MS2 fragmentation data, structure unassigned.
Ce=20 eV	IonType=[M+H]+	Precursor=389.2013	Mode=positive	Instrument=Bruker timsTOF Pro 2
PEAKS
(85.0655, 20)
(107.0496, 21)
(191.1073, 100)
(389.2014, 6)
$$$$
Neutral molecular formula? C20H28N4O2S. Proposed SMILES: CCc1nsc(N2CCN(Cc3ccc(OCC4CCCO4)cc3)CC2)n1.
